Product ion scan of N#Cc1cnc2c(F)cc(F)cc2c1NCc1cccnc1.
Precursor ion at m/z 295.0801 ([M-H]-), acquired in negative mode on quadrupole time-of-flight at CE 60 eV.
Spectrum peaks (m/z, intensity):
182.0170 | 1.000 [C10HFN3-] / 90.0104 | 0.697 / 169.0214 | 0.543 [C10H2FN2-] / 202.0220 | 0.175 [C10H2F2N3-] / 156.0133 | 0.161 [C9HFN2-] / 163.0177 | 0.149 [C10HN3-] / 149.0140 | 0.061 [C10HN2-] / 184.0295 | 0.044 / 144.0259 | 0.034 [C9H3FN-]
